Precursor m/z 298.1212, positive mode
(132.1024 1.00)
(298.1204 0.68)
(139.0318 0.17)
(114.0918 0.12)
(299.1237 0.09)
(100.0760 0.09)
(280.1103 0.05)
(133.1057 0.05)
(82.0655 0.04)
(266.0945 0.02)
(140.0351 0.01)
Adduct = [M+H]+
Formula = C15H20ClNO3
Fragments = 280.1103 C15H19ClNO2+, 139.0318 C8H8Cl+, 132.1024 C6H14NO2+, 114.0918 C6H12NO+, 100.0760 C5H10NO+
Groups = amide, alcohol, methoxy, benzene ring, pyrrolidine, aryl chloride
Smiles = N1(C(=O)Cc2cccc(C)c2Cl)CC(OC)CC1CO
Instrument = Bruker timsTOF Pro 2
Collision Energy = 20 eV
Ccs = 165.0
